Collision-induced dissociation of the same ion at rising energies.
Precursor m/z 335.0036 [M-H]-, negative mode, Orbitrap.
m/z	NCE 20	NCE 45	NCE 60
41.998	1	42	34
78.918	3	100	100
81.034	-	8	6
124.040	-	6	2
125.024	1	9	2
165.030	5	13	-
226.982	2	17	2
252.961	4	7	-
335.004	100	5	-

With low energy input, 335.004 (C14H12BrN2O3-) is the prominent product ion; with high energy input, 78.918 (Br-) is.
FRAGMENTS	226.982 C8H8BrN2O-; 165.030 C7H5N2O3-; 78.918 Br-; 41.998 CNO-
FORMULA	C14H13BrN2O3
SMILES	Cc1ccc(C(=O)NNC(=O)c2ccoc2C)cc1Br
